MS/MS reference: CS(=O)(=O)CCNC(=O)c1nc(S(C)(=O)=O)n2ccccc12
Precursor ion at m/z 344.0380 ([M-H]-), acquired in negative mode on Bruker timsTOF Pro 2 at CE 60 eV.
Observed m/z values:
63.962 <100%> O2S-
77.978 <8%> CH2O2S-
78.986 <65%> CH3O2S-
93.001 <31%> C2H5O2S-
107.037 <4%>
107.039 <9%>
108.040 <7%>
117.046 <26%> C7H5N2-
150.037 <4%>
Collision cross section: 179.0
